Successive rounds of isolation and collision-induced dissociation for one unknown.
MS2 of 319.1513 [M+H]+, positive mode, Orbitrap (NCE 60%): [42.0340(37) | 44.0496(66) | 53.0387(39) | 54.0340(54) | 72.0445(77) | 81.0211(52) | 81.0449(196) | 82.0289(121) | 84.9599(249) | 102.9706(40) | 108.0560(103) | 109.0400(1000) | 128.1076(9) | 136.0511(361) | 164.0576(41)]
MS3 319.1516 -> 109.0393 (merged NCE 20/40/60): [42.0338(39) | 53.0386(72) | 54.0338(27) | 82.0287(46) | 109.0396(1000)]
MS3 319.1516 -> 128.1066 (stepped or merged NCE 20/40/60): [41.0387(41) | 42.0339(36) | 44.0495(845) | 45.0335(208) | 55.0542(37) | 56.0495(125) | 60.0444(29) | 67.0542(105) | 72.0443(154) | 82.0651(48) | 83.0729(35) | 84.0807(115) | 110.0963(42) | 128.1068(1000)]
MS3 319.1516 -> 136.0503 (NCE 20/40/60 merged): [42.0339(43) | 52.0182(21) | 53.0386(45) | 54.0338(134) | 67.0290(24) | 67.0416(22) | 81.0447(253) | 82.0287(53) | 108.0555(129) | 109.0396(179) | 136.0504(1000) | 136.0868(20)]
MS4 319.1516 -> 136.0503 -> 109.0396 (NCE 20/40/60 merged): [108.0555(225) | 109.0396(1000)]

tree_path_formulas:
C14H19N6O3+ -(C7H5N5O2)-> C7H14NO+
FORMULA	C14H18N6O3
SMILES	Cn1ncc2c(=O)n(CC(=O)N3CCOCC3C3CC3)nnc21
